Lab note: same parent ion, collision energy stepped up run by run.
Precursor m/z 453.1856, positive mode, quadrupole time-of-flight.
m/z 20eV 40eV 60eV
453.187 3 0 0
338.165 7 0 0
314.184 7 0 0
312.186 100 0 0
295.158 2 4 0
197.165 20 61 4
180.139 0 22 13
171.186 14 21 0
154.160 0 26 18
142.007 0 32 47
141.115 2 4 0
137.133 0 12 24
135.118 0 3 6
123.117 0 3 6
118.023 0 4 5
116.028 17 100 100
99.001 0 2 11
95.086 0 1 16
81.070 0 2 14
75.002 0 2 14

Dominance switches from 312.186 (C14H26N5OS+) to 116.028 (C3H6N3S+) across the collision energy range.
Selected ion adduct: [M+H]+. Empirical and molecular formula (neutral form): C18H28N8O2S2. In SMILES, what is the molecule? Cc1nnc(NC(=O)NCC2(C)CC(NC(=O)Nc3nnc(C)s3)CC(C)(C)C2)s1.
